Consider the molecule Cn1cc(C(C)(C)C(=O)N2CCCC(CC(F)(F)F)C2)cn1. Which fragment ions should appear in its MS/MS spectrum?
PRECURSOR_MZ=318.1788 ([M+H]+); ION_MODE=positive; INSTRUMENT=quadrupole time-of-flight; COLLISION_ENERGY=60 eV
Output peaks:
67.042=6.7 / 68.050=16.1 / 80.050=6.1 / 81.058=6.3 / 82.065=100.0 / 83.061=24.0 / 92.050=7.5 / 94.065=3.0 / 95.061=23.9 / 96.081=13.8 / 106.065=4.0 / 107.062=2.5 / 108.069=3.6 / 108.081=5.7 / 109.076=68.7 / 123.092=65.3 / 166.085=2.1 / 208.131=6.4.
Ion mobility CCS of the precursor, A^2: 172.4
